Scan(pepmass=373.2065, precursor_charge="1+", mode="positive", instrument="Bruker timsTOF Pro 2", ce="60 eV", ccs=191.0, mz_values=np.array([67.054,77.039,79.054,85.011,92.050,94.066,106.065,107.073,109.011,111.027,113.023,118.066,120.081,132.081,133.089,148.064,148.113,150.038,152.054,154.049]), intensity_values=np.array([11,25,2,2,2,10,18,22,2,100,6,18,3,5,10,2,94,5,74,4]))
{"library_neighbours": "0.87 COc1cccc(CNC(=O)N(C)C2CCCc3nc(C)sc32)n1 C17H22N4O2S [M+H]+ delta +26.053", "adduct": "[M+H]+", "candidate_formulas": "C21H34Cl2O (+1.5 ppm), C20H28N4OS (+2.3 ppm), C12H24N10O4 (+2.8 ppm), C14H28ClF3N6 (-6.4 ppm), C13H33N4O4PS (+8.6 ppm); 59 CHNOPSFCl formulas within 10 ppm", "formula": "C20H28N4OS", "fragments": "152.054 C8H10NS+, 148.113 C10H14N+, 111.027 C6H7S+, 107.073 C7H9N+, 106.065 C7H8N+, 94.066 C6H8N+, 77.039 C6H5+, 67.054 C5H7+", "rdbe": "9", "smiles": "C(C)(C)C(NC(=O)N(C)C1CCCc2nc(C)sc21)c1ncccc1C"}
